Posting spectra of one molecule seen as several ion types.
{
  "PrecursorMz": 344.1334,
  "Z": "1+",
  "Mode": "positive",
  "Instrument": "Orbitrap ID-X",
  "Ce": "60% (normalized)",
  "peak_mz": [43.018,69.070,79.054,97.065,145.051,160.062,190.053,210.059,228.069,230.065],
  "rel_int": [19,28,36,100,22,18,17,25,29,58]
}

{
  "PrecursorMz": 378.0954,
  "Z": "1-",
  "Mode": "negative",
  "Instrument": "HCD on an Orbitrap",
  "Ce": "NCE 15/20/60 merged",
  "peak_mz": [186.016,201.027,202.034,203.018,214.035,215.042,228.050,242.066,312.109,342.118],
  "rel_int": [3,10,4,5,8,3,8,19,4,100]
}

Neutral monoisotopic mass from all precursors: 343.1261 from 344.1334 as [M+H]+, 343.1260 from 378.0954 as [M+Cl]-.
Q: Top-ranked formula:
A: C14H16F3N5O2
Q: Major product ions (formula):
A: from the [M+Cl]- precursor, 342.118 C14H15F3N5O2-; 312.109 C13H13F3N5O-; 242.066 C9H7F3N5-; 228.050 C8H5F3N5-; 214.035 C7H3F3N5-
Q: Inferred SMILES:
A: FC(F)(F)c1nc(N2CCOC3(CCCOC3)C2)c2[nH]cnc2n1
